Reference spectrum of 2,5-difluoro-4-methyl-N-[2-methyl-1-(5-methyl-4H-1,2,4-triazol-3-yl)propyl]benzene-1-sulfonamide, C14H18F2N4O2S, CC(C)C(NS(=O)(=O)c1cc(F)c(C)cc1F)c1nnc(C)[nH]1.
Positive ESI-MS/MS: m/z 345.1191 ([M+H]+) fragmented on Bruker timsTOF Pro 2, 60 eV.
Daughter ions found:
strong (>30%): 96.056 [C4H6N3+] 97.064 110.072 123.079 138.103 [C7H12N3+]
medium (5-30%): 80.049 81.045 [C4H5N2+] 82.052 82.065 84.055 [C3H6N3+] 122.071 [C6H8N3+] 127.036 [C7H5F2+]
weak (<5%): 70.065 [C4H8N+] 115.035 [C6H5F2+] 136.087 [C7H10N3+]
